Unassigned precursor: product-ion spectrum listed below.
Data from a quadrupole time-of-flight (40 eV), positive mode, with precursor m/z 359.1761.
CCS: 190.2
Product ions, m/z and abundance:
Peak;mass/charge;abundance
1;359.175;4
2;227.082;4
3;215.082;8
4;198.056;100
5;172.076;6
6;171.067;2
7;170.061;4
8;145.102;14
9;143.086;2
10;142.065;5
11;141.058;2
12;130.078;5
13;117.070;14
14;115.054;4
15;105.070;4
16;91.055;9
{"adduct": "[M+H]+", "precursor_ion": "C23H23N2O2+", "formula": "C23H22N2O2", "rdbe": "14", "smiles": "CC1(Cc2ccccc2)CN(C(=O)c2ccc(Oc3cccnc3)cc2)C1"}
